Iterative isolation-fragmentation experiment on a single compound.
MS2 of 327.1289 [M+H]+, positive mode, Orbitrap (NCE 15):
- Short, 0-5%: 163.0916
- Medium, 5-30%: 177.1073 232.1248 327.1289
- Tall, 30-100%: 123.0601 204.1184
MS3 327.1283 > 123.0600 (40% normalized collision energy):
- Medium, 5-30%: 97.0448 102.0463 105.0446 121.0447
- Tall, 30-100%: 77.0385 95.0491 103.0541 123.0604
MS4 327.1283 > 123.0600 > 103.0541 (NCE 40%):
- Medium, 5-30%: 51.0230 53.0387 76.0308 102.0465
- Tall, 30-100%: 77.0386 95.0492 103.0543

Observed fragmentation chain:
C14H20FN4O2S+ -(C6H12N4O2S)-> C8H8F+ -(FH)-> C8H7+
{"formula": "C14H19FN4O2S", "smiles": "Cc1cc(F)ccc1Cn1cc(C(C)(C)NS(C)(=O)=O)nn1"}
